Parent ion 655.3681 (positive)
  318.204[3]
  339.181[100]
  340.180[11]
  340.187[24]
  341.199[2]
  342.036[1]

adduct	[2M+Na]+
formula	C17H24N4O2
instrument	Bruker timsTOF Pro 2
collision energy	20/40/60 eV combined
ccs	259.6
